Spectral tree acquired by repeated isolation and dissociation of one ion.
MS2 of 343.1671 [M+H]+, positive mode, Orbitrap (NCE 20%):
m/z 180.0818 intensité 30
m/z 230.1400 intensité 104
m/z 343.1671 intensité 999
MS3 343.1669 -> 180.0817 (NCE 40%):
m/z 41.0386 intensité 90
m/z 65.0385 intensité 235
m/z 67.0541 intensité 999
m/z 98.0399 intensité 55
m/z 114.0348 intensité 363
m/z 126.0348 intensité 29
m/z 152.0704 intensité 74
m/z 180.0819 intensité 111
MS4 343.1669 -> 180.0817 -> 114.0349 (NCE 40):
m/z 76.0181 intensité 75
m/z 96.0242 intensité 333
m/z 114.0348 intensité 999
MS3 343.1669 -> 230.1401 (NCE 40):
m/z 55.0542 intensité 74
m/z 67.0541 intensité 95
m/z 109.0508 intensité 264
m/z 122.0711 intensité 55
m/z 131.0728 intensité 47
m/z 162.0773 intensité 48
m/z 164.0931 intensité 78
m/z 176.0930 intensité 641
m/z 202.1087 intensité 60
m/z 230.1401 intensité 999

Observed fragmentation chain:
C17H20FN6O+ -(C7H9N5)-> C10H11FNO+ -(C5H6)-> C5H5FNO+
C17H20FN6O+ -(C5H4FNO)-> C12H16N5+
Formula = C17H19FN6O
Smiles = Cc1nc2ncnn2c(N2CCC(COc3ccc(F)cn3)C2)c1C
